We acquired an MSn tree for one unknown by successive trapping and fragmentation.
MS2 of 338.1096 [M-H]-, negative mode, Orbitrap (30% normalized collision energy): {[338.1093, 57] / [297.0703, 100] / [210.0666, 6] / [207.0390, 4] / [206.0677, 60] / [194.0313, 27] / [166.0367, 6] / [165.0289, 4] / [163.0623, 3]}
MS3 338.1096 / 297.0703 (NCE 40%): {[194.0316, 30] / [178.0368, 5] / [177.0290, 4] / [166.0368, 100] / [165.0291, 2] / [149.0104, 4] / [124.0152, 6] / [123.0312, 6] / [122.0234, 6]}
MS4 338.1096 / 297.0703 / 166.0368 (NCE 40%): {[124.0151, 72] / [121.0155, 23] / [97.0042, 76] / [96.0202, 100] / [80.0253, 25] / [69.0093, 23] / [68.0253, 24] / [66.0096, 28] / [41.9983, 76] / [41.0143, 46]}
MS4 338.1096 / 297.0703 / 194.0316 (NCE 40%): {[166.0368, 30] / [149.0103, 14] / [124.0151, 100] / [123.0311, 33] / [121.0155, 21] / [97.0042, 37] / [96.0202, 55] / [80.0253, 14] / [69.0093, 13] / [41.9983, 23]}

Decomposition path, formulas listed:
C13H16N5O6-, minus C3H5 gives C10H11N5O6-, minus C5H7O4 gives C5H4N5O2-
C13H16N5O6-, minus C3H5 gives C10H11N5O6-, minus C4H7O3 gives C6H4N5O3-
1. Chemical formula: C13H17N5O6
2. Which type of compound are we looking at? Nucleosides, nucleotides, and analogues / Purine nucleosides
3. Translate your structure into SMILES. C(O)C1OC(n2c(=O)n(CC=C)c3c(=O)nc(N)[nH]c32)C(O)C1O
